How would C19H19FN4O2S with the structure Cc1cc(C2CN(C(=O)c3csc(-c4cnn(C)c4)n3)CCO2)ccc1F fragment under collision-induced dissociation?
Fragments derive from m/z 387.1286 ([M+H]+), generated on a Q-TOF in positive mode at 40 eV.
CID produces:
{120.056, 20}
{146.053, 3}
{149.074, 5}
{161.076, 3}
{163.080, 2}
{164.028, 15}
{178.103, 5}
{191.039, 8}
{192.023, 100}
{210.033, 6}
{235.065, 6}
{236.054, 2}
CCS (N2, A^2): 197.2
